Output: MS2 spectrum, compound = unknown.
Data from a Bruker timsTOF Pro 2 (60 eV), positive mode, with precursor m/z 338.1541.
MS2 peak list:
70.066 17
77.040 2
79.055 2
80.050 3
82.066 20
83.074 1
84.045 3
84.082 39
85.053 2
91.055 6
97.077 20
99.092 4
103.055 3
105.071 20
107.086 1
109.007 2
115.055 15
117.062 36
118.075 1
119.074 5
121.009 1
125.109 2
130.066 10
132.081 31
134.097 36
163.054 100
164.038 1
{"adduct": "[M+H]+", "formula": "C16H23N3O3S", "smiles": "c1cccc2c1CCN(S(=O)(=O)N1CCCC(NC(C)=O)C1)C2"}
